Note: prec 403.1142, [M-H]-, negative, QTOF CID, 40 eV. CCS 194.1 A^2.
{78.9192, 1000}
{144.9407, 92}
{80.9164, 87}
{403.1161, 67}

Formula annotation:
C19H25BrN4O
Key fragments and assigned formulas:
144.9407 C3H2BrN2-, 78.9192 Br-
Signature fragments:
78.9192 = bromide
Can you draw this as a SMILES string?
C1CC(C)CCN1C(CNC(=O)Cn1cc(Br)cn1)c1ccccc1
